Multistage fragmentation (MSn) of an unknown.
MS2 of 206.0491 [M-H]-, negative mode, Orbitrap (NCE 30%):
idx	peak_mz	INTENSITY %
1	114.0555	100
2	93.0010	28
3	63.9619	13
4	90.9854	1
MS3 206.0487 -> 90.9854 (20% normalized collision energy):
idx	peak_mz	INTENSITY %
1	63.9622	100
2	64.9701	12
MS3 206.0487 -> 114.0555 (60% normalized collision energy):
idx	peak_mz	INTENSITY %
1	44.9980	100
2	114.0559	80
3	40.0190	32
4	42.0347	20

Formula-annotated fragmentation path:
C7H12NO4S- -(C5H9NO2)-> C2H3O2S-
C7H12NO4S- -(C2H4O2S)-> C5H8NO2-
Which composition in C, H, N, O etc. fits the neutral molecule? C7H13NO4S. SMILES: CCS(=O)(=O)N1CCCC1C(=O)O. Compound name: N-(ethylsulfonyl)-DL-proline.
